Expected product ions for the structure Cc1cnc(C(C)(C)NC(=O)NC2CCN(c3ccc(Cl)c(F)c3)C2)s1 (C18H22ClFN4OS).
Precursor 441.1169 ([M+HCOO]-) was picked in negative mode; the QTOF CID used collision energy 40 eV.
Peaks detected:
moz:98.0066 height:100
moz:122.0404 height:3
moz:144.0031 height:89
moz:158.0177 height:15
moz:170.0180 height:4
moz:184.0333 height:4
moz:185.0279 height:3
moz:196.0350 height:5
moz:198.0686 height:5
moz:211.0443 height:13
moz:213.0588 height:9
moz:238.0562 height:4
moz:239.0411 height:22
moz:255.0703 height:16
moz:256.0665 height:3
moz:296.0967 height:16
moz:323.1091 height:17
moz:323.1251 height:2
moz:352.1062 height:3
moz:395.1079 height:6
Ion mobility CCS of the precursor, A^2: 206.7
